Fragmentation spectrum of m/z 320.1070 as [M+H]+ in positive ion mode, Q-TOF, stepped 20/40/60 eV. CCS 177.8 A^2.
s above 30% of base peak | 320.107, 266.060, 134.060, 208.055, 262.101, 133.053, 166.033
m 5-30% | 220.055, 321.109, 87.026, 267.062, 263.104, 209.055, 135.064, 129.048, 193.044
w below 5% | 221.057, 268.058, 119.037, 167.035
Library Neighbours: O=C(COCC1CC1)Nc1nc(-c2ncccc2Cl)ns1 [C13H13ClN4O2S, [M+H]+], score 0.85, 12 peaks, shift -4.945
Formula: C15H17N3O3S
Precursor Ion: C15H18N3O3S+
Groups: amide; methoxy; benzene ring
Smiles: COc1ccc(-c2nsc(NC(=O)COCC3CC3)n2)cc1
